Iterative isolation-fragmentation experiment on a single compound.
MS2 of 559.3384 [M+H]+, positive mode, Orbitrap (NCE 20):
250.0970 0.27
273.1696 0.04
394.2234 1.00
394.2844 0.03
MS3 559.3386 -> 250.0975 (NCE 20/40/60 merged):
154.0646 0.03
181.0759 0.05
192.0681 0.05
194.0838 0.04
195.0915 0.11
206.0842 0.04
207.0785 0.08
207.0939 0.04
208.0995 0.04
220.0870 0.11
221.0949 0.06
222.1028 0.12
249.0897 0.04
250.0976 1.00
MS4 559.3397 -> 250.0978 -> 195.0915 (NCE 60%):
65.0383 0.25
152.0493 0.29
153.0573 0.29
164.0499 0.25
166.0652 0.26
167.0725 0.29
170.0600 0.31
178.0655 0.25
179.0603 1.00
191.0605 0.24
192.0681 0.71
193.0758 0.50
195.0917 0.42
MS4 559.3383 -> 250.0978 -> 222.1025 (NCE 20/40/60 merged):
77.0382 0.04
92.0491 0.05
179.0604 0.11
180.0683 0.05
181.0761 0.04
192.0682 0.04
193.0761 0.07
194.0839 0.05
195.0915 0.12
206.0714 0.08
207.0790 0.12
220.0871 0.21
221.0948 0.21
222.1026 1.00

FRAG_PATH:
C32H43N6O3+ -(C17H31N3O2)-> C15H12N3O+ -(C2HNO)-> C13H11N2+
C32H43N6O3+ -(C17H31N3O2)-> C15H12N3O+ -(CO)-> C14H12N3+
{"formula": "C32H42N6O3", "smiles": "Cc1ccc(CCCO)c(NCc2ccc3nc(NCCCN4CCOCC4)n(Cc4nc(C)ccc4O)c3c2)c1"}
